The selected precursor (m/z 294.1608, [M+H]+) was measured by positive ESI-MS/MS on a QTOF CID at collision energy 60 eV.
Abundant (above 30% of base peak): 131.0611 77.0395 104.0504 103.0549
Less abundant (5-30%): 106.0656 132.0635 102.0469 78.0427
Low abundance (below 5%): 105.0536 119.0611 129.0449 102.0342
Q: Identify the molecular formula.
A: C18H19N3O
Q: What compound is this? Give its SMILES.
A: c1ccccc1N(C(=O)Cn1ncc2ccccc21)C(C)C
